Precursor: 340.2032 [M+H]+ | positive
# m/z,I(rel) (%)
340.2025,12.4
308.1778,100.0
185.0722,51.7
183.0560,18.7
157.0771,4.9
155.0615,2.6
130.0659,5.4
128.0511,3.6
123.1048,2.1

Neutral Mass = 339.1947
Formula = C20H25N3O2
Precursor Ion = C20H26N3O2+
Neutral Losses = CH4O (methanol) to 308.1778
Smiles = COCc1c(C(=O)N2CCCC3CCCC32)cnn1-c1ccccc1
Instrument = Bruker timsTOF Pro 2
Collision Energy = 20/40/60 eV combined
Ccs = 184.3
